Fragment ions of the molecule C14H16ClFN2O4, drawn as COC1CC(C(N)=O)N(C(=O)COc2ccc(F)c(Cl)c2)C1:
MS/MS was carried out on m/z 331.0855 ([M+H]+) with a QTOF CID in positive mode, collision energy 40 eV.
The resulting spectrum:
80.049 | 0.12 <C5H6N+>; 82.065 | 0.03 <C5H8N+>; 83.072 | 0.04 <C5H9N+>; 95.030 | 0.14 <C6H4F+>; 100.076 | 0.17 <C5H10NO+>; 113.085 | 0.07 <C6H11NO+>; 128.991 | 0.11 <C6H3ClF+>; 131.006 | 0.25 <C6H5ClF+>; 139.007 | 0.03; 156.997 | 0.10; 159.001 | 1.00 <C7H5ClFO+>; 183.001 | 0.02; 197.018 | 0.04; 226.042 | 0.08; 258.070 | 0.11 <C12H14ClFNO2+>
